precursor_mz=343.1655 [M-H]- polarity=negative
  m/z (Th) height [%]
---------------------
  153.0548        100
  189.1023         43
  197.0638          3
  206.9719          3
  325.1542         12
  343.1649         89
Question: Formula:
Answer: C19H24N2O4
Question: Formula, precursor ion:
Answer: C19H23N2O4-
Question: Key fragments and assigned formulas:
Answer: 325.1542 C19H21N2O3-, 189.1023 C11H13N2O-, 153.0548 C8H9O3-
Question: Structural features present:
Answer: carboxylic acid; amide; benzene ring
Question: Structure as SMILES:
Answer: Cc1c(NC(=O)C2CC2)cccc1NC(=O)C1CCCCC1C(=O)O
Question: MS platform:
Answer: Orbitrap ID-X
Question: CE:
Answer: NCE 20
